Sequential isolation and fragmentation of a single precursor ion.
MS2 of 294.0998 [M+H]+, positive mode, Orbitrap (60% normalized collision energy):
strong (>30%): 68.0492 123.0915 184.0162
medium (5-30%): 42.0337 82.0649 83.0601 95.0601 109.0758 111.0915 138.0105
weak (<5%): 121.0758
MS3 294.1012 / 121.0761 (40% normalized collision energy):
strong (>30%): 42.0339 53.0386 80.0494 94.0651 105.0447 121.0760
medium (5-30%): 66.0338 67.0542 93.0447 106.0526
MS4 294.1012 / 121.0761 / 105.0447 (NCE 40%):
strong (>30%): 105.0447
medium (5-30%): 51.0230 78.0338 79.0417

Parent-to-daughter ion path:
C14H17ClN3O2+, minus C7H8ClNO2 gives C7H9N2+, minus CH4 gives C6H5N2+
1. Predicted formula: C14H16ClN3O2
2. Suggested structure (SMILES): C(C)c1nn(C)cc1CNc1ccc(Cl)c(C(=O)O)c1
